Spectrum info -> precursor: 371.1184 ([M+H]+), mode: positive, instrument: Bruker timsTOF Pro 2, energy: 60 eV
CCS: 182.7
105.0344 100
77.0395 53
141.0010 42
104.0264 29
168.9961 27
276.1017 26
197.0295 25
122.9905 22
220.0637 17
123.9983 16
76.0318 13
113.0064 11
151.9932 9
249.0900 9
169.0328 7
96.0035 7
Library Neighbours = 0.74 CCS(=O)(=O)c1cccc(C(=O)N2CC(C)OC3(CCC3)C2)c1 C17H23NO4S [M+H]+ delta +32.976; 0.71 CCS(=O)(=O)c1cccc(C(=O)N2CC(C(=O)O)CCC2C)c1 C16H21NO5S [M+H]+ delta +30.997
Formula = C18H18N4O3S
Smiles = CCS(=O)(=O)c1cccc(C(=O)Nc2cccc(-c3ncn(C)n3)c2)c1
